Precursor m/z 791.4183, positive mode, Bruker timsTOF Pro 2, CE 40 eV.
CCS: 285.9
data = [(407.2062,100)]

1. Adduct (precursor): [2M+Na]+
2. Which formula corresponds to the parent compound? C21H28N4O3
3. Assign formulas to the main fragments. 407.2062 C21H28N4NaO3+
